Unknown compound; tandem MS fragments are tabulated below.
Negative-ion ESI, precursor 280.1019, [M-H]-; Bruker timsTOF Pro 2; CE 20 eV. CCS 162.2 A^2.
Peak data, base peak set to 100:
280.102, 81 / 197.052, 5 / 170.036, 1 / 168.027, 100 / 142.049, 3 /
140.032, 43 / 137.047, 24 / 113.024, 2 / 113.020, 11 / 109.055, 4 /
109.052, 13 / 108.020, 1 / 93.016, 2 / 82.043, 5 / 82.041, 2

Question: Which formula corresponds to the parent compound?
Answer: C12H13F2N5O
Question: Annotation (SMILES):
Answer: Cn1ncnc1CNC(=O)NCc1cc(F)cc(F)c1
